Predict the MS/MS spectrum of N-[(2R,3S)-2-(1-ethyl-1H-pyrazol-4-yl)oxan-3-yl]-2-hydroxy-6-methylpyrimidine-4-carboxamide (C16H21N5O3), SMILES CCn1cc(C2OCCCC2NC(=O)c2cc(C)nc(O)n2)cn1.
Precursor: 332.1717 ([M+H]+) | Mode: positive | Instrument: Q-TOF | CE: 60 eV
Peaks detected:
m/z	I (%)
81.0454	79
94.0528	6
94.0656	5
95.0611	16
96.0814	10
109.0399	12
109.0764	100
123.0552	7
123.0925	36
135.0922	5
150.0784	7
151.0870	17
CCS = 176.3
